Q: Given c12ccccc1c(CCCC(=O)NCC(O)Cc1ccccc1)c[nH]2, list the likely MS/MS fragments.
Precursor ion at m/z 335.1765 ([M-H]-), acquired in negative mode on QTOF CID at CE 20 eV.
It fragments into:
abundant [above 30% of base peak]	243.1140
less abundant [5-30%]	225.1041; 317.1664; 335.1767
low abundance [below 5%]	215.1195
